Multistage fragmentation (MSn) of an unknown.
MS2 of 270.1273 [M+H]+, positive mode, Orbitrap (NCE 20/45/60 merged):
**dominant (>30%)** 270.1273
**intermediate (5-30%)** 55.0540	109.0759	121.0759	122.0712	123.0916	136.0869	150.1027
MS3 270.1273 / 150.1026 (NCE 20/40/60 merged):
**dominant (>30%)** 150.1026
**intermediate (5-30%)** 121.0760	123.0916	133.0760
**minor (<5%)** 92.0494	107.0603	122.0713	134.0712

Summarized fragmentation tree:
C12H20N3O2S+, minus C4H8O2S gives C8H12N3+
Formula: C12H19N3O2S
Name: 5-(but-3-ene-1-sulfonyl)-1-methyl-1H,4H,5H,6H,7H,8H-pyrazolo[4,3-c]azepine
Smiles: c1nn(C)c2c1CN(S(=O)(=O)CCC=C)CCC2
